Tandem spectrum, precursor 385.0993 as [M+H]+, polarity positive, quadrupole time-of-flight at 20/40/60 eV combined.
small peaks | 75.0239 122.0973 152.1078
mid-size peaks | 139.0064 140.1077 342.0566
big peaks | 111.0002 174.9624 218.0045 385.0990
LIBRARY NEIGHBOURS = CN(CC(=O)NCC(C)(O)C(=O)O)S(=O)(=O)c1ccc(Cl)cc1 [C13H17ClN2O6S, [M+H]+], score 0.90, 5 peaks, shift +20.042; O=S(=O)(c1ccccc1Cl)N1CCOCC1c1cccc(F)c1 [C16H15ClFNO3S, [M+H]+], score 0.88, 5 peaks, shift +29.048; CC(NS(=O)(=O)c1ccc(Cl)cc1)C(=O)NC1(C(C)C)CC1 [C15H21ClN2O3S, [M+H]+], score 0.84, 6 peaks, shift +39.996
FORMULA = C17H21ClN2O4S
FRAGMENTS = 342.0566 C15H17ClNO4S+; 218.0045 C8H9ClNO2S+; 174.9624 C6H4ClO2S+; 140.1077 C8H14NO+; 111.0002 C6H4Cl+
SMILES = CN(CC(=O)N1CC2C3CCC(O3)C2C1)S(=O)(=O)c1ccc(Cl)cc1
